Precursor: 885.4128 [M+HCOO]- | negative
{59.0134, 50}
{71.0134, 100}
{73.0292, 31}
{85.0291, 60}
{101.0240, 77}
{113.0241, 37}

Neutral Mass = 840.4144
Formula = C42H64O17
Fragments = 113.0241 C5H5O3-, 101.0240 C4H5O3-, 85.0291 C4H5O2-, 73.0292 C3H5O2-, 71.0134 C3H3O2-, 59.0134 C2H3O2-
Diagnostic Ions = 113.0241 = hexuronic-acid or hexose ring fragment; 59.0134 = acetate or sugar cross-ring ion
Class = Organooxygen compounds / Carbohydrates and carbohydrate conjugates
Np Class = Terpenoids; Steroids; Cardenolides
Smiles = COC1CC(OC2CCC3(C)C(CCC45CCC(C6=CC(=O)OC6)C(C)(CCC43)C5=O)C2)OC(C)C1OC1OC(COC2OC(CO)C(O)C(O)C2O)C(O)C(O)C1O
Reported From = Nerium oleander
Instrument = Orbitrap ID-X
Collision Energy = NCE 60%
